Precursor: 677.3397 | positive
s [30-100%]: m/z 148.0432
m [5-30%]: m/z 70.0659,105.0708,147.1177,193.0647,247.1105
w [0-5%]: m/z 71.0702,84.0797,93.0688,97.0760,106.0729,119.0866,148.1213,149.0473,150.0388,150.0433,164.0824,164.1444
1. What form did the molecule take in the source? [2M+H]+
2. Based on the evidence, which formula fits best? C17H26N2O3S
3. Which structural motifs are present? amide, sulfonamide, benzene ring, pyrrolidine
4. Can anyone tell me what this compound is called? 1-methanesulfonyl-N-[2-methyl-2-(4-methylphenyl)propyl]pyrrolidine-2-carboxamide
5. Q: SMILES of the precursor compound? N1(S(C)(=O)=O)CCCC1C(=O)NCC(C)(C)c1ccc(C)cc1
6. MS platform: Bruker timsTOF Pro 2
7. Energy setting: 60 eV
8. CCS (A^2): 254.1
